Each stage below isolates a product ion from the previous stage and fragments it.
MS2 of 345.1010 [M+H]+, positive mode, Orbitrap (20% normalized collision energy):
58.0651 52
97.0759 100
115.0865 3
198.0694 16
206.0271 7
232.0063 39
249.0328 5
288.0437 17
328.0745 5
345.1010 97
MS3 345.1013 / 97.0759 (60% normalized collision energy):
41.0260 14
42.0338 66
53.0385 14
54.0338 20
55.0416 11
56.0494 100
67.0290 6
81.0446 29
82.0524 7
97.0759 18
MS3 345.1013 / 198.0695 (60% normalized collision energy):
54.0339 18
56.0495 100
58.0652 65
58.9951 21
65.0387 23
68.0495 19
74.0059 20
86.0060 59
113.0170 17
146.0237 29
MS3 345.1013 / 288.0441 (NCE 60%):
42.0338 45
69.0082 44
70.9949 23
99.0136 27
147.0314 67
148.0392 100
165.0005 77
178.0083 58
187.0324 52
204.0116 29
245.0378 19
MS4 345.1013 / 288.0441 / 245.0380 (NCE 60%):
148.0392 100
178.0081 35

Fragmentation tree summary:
C16H17N4O3S+, minus C3H7N gives C13H10N3O3S+, minus CHNO gives C12H9N2O2S+
Formula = C16H16N4O3S
Smiles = CNC(C)Cc1noc(-c2cnc(-c3ccc4c(c3)OCO4)s2)n1
